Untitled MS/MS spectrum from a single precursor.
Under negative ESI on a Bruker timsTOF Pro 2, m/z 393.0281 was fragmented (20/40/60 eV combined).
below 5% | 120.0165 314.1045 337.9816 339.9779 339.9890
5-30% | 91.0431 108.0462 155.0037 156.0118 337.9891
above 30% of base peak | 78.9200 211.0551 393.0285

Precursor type [M-H]-; M(neutral) = 393.0281 + 1.0073 = 394.0354 Da.
Elemental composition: C17H19BrN2O2S, +0.8 ppm, RDBE 9.
Candidate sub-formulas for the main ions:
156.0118 C6H6NO2S-, loss of C11H12BrN
155.0037 C6H5NO2S-, loss of C11H13BrN
91.0431 C6H5N-, loss of C11H13BrNO2S
78.9200 Br-, loss of C17H18N2O2S; bromide
We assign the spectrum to 3-{[(3-bromo-4-methylphenyl)methyl]amino}-N-cyclopropylbenzene-1-sulfonamide, formula C17H19BrN2O2S, SMILES Cc1ccc(CNc2cccc(S(=O)(=O)NC3CC3)c2)cc1Br.
